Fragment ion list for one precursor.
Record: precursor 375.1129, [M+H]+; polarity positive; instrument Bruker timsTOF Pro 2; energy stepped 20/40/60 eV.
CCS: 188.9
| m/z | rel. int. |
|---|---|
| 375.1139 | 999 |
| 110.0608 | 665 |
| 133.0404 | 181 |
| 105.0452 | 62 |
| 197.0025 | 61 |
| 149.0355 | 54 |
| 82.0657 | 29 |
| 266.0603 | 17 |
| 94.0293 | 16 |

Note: [M+H]+ assumed; M = 375.1129 - 1.0073 = 374.1056 Da.
Formula: C17H18N4O4S, +2.0 ppm, RDBE 11 (one of 137 candidates at 10 ppm).
Breaking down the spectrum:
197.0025 C7H5N2O3S+, loss of C10H14N2O
133.0404 C7H5N2O+, loss of C10H14N2O3S
110.0608 C6H8NO+, loss of C11H11N3O3S
105.0452 C6H5N2+, loss of C11H14N2O4S
Answer: C17H18N4O4S, Cc1ccc(OC2CCN(S(=O)(=O)c3ccc4[nH]c(=O)[nH]c4c3)C2)cn1
